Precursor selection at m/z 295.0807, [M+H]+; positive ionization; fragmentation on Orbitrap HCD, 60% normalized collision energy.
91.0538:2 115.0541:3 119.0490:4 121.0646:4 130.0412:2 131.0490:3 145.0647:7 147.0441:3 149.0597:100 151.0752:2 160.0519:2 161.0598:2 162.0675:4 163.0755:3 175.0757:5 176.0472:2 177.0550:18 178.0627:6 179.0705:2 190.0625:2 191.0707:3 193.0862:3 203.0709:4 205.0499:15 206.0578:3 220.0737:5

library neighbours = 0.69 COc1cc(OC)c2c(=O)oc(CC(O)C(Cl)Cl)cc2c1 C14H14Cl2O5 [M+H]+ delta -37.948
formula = C14H14O7
fragments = 205.0499 C11H9O4+; 178.0627 C10H10O3+; 177.0550 C10H9O3+; 149.0597 C9H9O2+; 145.0647 C10H9O+
class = Phenylpropanoids and polyketides > Isocoumarins and derivatives
groups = carboxylic acid; alcohol; methoxy; benzene ring
smiles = COc1cc(OC)c2c(=O)oc(CC(O)C(=O)O)cc2c1
